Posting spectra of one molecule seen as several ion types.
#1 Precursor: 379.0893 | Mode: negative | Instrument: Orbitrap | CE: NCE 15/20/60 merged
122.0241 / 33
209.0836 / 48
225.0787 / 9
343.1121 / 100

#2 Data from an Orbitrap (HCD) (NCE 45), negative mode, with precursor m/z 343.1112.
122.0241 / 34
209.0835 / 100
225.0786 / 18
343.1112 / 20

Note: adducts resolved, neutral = 344.1199 from 379.0893 as [M+Cl]-; 344.1185 from 343.1112 as [M-H]-.
{"formula": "C18H20N2O3S", "fragments": "from the [M+Cl]- precursor, 343.1121 C18H19N2O3S-", "smiles": "Cc1cccc(C(=O)Nc2ccc(S(=O)(=O)N3CCCC3)cc2)c1"}
